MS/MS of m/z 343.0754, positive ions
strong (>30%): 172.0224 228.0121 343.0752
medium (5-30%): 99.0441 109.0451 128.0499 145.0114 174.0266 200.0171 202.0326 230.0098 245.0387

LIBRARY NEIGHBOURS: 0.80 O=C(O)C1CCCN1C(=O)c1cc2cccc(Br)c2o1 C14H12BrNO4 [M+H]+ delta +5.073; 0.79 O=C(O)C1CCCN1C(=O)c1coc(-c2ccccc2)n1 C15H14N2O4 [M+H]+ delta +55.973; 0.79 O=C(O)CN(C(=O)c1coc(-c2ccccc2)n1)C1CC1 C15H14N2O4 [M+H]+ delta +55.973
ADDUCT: [M+H]+
NEUTRAL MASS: 342.0674
CANDIDATE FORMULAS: C10H19F4O4PS (+1.0 ppm), C17H14N2O4S (+2.0 ppm), C13H21F2O2PS2 (-2.2 ppm), C12H21Cl2N2O3P (+4.2 ppm), C12H15ClN6O2S (+4.5 ppm); 109 CHNOPSFCl formulas within 10 ppm
FORMULA: C17H14N2O4S
SMILES: O=C(NCC1CCOC1=O)c1ccc(-c2nc3ccccc3s2)o1
INSTRUMENT: Bruker timsTOF Pro 2
COLLISION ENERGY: stepped 20/40/60 eV
CCS: 174.1
